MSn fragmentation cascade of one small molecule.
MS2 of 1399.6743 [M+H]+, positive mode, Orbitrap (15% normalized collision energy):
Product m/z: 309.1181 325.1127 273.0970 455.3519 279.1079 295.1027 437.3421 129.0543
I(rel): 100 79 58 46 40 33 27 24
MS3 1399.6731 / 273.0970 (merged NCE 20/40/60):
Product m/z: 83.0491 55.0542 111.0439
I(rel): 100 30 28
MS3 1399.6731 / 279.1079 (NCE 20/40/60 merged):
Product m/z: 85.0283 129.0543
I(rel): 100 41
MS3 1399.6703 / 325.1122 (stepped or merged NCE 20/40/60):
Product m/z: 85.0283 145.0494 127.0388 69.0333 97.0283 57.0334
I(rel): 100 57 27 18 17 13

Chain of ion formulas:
C65H107O32+, minus C54H88O24 gives C11H19O8+
C65H107O32+, minus C53H86O22 gives C12H21O10+
Predicted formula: C65H106O32. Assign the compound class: Lipids and lipid-like molecules / Prenol lipids. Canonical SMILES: CC1OC(OC2C(OC3CCC4(C)C(CCC5(C)C4CC=C4C6CC(C)(C)CCC6(C(=O)OC6OC(COC7OC(CO)C(O)C(O)C7O)C(O)C(O)C6O)CCC45C)C3(C)CO)OCC(O)C2O)C(O)C(OC2OC(CO)C(OC3OC(CO)C(O)C(O)C3O)C(O)C2O)C1O. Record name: Macranthoidin B.
